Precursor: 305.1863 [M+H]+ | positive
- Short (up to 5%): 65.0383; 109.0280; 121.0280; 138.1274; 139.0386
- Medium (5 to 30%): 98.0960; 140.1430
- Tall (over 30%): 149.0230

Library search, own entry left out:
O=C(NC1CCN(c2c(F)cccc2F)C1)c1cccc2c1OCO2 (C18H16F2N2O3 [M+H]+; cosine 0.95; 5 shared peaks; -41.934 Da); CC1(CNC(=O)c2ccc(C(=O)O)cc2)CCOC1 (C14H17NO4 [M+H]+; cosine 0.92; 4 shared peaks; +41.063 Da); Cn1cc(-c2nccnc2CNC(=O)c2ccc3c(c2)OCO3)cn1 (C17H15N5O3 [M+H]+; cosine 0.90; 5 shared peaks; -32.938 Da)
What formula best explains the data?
C17H24N2O3
Precursor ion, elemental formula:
C17H25N2O3+
Inferred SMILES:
CC(C)N1CCC(CNC(=O)c2ccc3c(c2)OCO3)CC1
MS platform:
Orbitrap ID-X
Energy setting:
NCE 60%
